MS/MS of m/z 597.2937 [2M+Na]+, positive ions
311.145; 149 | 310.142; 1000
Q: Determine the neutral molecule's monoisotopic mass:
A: 287.1521
Q: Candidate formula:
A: C17H21NO3
Q: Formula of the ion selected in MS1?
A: C34H42N2NaO6+
Q: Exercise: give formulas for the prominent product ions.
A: 310.142 C17H21NNaO3+
Q: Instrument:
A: Bruker timsTOF Pro 2
Q: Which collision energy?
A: 20/40/60 eV combined
Q: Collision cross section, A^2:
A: 239.5
